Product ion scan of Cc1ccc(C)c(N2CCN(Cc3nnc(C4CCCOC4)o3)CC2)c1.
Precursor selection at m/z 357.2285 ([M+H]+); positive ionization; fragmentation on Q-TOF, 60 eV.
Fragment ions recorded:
70.066 128
91.055 46
98.085 36
103.055 35
105.070 296
117.058 213
119.086 55
130.066 177
131.073 245
132.081 659
144.082 677
145.089 999
158.097 88
159.100 62
160.113 984
173.108 194
187.123 157
188.132 927
202.147 51
203.154 52
Collision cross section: 190.2
